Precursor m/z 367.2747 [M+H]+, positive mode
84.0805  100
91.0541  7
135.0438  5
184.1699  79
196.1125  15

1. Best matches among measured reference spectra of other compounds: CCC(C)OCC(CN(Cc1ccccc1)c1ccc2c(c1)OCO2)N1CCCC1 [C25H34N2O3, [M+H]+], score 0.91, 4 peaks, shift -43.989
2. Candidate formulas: C24H34N2O (+0.8 ppm), C21H35FN2O2 (-2.3 ppm), C16H38N4O3S (+2.6 ppm), C14H35FN8S (-4.1 ppm), C23H39ClO (-4.1 ppm); 9 CHNOPSFCl formulas within 5 ppm
3. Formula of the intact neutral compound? C24H34N2O
4. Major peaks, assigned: 196.1125 C14H14N+; 184.1699 C11H22NO+; 84.0805 C5H10N+
5. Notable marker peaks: 91.0541 = benzyl/tropylium
6. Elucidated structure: CC(C)COCC(CN(Cc1ccccc1)c1ccccc1)N1CCCC1
7. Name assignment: bepridil
8. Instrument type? Orbitrap ID-X
9. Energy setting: NCE 30%
